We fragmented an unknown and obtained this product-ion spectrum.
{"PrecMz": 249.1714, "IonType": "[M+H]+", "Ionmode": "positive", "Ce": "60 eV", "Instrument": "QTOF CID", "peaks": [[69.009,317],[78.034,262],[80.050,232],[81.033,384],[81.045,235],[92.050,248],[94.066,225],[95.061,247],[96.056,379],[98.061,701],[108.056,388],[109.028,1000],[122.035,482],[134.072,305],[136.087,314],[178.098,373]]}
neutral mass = 248.1637
precursor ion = C13H21N4O+
fragments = 122.035 C5H4N3O+; 109.028 C4H3N3O+; 98.061 C5H8NO+
formula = C13H20N4O
rdbe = 6
groups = amide, pyrrolidine
smiles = CC1(C)CCc2nnc(C(=O)N3CCCC3)n2C1
